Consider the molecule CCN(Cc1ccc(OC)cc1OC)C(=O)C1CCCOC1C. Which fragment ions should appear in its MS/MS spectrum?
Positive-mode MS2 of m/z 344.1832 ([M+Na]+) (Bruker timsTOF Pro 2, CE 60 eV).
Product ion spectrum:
#mz	intensity
121.065	100
151.077	55
256.157	7
